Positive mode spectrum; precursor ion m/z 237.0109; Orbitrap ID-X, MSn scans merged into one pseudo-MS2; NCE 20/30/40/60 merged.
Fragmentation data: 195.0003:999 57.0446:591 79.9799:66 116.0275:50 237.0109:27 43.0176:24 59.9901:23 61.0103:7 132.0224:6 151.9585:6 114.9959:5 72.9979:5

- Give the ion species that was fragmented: [M+H]+
- Give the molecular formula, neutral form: C5H8N4O3S2
- Fragment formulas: 195.0003 C3H7N4O2S2+; 116.0275 C3H6N3S+; 79.9799 H2NO2S+
- Chemotaxonomic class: Thiadiazoles
- Putative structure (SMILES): CC(=O)N=c1sc(S(N)(=O)=O)nn1C
- Exam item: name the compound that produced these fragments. methazolamide
